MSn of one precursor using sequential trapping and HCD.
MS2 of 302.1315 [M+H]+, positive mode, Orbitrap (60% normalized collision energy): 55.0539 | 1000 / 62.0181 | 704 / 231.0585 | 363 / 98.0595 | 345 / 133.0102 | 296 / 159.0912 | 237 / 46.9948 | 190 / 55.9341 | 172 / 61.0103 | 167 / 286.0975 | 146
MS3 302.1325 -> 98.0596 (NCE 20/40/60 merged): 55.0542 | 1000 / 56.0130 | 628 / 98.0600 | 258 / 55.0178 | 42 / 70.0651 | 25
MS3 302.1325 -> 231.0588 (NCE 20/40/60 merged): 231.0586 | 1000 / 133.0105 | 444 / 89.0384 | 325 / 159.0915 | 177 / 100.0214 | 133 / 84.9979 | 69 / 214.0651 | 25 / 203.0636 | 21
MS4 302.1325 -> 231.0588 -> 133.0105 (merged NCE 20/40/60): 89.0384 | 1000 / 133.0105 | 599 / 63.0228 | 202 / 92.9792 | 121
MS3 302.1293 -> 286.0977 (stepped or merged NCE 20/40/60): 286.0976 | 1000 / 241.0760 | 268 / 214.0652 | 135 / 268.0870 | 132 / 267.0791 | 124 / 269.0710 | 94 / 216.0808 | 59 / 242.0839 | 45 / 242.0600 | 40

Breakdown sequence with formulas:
C16H20N3OS+ -(C11H12N2S)-> C5H8NO+
C16H20N3OS+ -(C4H9N)-> C12H11N2OS+
- Elemental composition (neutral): C16H19N3OS
- Propose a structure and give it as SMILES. CN(C)c1nc(-c2ccccc2)c(C(=O)N2CCCC2)s1
- Compound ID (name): N,N-dimethyl-4-phenyl-5-(1-pyrrolidinylcarbonyl)-1,3-thiazol-2-amine
